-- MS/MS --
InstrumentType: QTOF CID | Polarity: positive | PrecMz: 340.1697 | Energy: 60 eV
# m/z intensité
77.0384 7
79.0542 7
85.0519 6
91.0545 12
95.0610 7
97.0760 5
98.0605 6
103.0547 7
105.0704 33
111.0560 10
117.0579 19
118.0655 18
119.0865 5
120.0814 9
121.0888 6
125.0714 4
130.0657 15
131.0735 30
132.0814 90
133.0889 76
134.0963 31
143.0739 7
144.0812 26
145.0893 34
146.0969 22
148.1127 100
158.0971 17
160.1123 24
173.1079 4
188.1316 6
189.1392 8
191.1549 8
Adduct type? [M+H]+. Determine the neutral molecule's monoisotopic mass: 339.1617. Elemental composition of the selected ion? C16H26N3O3S+. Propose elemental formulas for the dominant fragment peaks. 148.1127 C10H14N+, 133.0889 C9H11N+, 132.0814 C9H10N+. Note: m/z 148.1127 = C10H14N+. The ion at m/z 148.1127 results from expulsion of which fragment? C6H12N2O3S. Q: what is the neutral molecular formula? C16H25N3O3S. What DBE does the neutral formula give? 6. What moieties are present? amide, aniline nitrogen, sulfonamide, benzene ring, piperazine. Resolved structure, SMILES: c1cc(C)cc(N2CCN(C(=O)CNS(=O)(=O)CC)CC2)c1C.
